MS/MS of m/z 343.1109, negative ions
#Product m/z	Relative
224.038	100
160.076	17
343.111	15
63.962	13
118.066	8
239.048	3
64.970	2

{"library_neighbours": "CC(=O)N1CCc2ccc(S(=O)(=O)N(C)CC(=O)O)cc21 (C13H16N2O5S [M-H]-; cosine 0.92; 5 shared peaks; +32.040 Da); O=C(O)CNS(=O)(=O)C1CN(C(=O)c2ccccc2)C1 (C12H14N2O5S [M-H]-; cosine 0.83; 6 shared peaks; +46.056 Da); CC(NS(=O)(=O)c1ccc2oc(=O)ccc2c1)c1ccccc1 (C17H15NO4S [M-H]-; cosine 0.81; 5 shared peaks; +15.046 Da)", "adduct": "[M-H]-", "formula": "C18H20N2O3S", "fragments": "224.038 C10H10NO3S-; 160.076 C10H10NO-; 118.066 C8H8N-; 63.962 O2S-", "groups": "amide; sulfonamide; benzene ring", "smiles": "CC(=O)N1CCc2cc(S(=O)(=O)NC(C)c3ccccc3)ccc21", "instrument": "Orbitrap ID-X", "collision_energy": "NCE 45%"}
